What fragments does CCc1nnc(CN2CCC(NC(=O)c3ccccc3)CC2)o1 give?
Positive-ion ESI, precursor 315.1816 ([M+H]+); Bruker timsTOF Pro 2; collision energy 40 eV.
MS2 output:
217.1350 (13), 188.1080 (3), 174.0922 (70), 105.0339 (100), 77.0392 (9)
CCS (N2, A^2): 180.3
